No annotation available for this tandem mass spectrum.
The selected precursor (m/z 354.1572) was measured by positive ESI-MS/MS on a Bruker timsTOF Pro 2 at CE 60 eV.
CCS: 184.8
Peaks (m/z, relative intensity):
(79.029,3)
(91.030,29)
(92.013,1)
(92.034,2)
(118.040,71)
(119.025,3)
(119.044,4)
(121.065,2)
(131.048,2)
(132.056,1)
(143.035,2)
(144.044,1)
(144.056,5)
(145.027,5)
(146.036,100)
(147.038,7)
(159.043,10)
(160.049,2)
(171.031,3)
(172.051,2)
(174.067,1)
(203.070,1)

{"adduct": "[M+H]+", "precursor_ion": "C18H20N5O3+", "formula": "C18H19N5O3", "rdbe": "12", "smiles": "Cc1cccc(OCC(C)NC(=O)c2ccnc3c(C(N)=O)cnn23)c1", "name": "N7-[1-(3-methylphenoxy)propan-2-yl]pyrazolo[1,5-a]pyrimidine-3,7-dicarboxamide"}
